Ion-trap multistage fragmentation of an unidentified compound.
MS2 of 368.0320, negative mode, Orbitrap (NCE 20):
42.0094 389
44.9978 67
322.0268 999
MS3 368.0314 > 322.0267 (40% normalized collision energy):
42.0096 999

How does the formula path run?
C14H12Cl2N5O3- -(CH2O2)-> C13H10Cl2N5O-
{"adduct": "[M+HCOO]-", "formula": "C13H11Cl2N5O", "smiles": "Cn1nnnc1NCc1ccc(-c2ccc(Cl)cc2Cl)o1"}
